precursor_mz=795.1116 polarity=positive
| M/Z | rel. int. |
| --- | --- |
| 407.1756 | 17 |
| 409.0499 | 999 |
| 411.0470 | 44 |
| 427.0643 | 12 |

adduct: [2M+Na]+
formula: C18H15ClN4O2S
instrument: Bruker timsTOF Pro 2
collision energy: 40 eV
ccs: 266.8
